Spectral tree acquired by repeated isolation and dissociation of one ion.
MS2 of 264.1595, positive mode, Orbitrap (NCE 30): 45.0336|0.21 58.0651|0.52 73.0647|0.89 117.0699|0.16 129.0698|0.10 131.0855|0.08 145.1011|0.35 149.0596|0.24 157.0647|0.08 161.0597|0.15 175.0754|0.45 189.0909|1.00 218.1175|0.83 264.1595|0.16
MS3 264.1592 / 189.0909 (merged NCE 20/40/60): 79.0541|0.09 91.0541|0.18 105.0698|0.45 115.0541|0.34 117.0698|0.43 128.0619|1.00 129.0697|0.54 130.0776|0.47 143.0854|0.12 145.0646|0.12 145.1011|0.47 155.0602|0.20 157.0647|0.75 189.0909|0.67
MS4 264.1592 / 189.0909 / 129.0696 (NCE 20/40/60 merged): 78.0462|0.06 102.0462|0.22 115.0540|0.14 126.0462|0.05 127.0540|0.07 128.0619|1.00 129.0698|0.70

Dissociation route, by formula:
C15H22NO3+, minus C3H9NO gives C12H13O2+, minus C2H4O2 gives C10H9+
ADDUCT: [M+H]+
FORMULA: C15H21NO3
SMILES: CCOC1CCNC(c2ccc(C(=O)OC)cc2)C1
